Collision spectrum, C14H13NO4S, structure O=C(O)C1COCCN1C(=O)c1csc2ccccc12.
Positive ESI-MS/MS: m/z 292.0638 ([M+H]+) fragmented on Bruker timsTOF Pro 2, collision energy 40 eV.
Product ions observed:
strong (>30%): 161.0063 [C9H5OS+]
medium (5-30%): 133.0114 [C8H5S+] 89.0397
CCS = 162.0
